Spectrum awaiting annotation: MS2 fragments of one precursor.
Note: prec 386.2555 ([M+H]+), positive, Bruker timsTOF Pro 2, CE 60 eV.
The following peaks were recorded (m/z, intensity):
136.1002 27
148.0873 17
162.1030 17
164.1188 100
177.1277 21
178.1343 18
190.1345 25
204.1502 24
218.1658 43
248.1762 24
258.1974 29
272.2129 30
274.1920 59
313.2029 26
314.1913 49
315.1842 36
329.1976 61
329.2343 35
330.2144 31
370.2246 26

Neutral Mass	385.2478
Fragments	329.1976 C18H25N4O2+; 315.1842 C17H23N4O2+; 274.1920 C16H24N3O+; 272.2129 C17H26N3+; 258.1974 C16H24N3+; 218.1658 C13H20N3+; 164.1188 C9H14N3+; 136.1002 C8H12N2+
Formula	C21H31N5O2
Rdbe	9
Smiles	Cc1noc(C2CCCOC2C2CCN(c3ccnc(C(C)(C)C)n3)CC2)n1
